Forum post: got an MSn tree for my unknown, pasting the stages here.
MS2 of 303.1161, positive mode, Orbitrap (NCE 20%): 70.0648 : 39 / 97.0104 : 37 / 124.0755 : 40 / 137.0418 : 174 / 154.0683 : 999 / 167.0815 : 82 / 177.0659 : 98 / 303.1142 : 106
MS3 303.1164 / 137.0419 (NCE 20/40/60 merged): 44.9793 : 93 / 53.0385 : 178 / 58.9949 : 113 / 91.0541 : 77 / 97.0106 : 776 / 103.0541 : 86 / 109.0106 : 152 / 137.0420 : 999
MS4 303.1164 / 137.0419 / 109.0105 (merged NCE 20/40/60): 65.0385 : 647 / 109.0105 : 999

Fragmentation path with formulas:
C16H19N2O2S+, minus C8H10N2O2 gives C8H9S+, minus C2H4 gives C6H5S+
adduct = [M+H]+
formula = C16H18N2O2S
smiles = C1CC1(CNC(=O)Nc1cccc(OC)c1)c1cccs1
